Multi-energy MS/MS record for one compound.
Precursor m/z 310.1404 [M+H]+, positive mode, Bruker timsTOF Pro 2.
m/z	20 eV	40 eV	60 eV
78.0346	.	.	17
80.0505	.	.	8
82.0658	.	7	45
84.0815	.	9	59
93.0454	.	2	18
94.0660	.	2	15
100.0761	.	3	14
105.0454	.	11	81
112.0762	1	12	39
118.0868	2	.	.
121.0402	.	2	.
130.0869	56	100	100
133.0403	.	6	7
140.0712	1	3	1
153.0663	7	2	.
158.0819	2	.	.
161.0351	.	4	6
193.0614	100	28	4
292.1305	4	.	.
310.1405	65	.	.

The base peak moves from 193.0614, C9H9N2O3+, at the lowest energy to 130.0869, C6H12NO2+, at the highest.
Fragments: 193.0614 C9H9N2O3+; 130.0869 C6H12NO2+; 112.0762 C6H10NO+; 105.0454 C6H5N2+; 100.0761 C5H10NO+; 94.0660 C6H8N+; 93.0454 C5H5N2+; 84.0815 C5H10N+
Formula: C14H19N3O5
Name: methyl 6-{2-[(3R,5S)-3,5-dihydroxypiperidin-1-yl]acetamido}pyridine-2-carboxylate
Smiles: COC(=O)c1cccc(NC(=O)CN2CC(O)CC(O)C2)n1
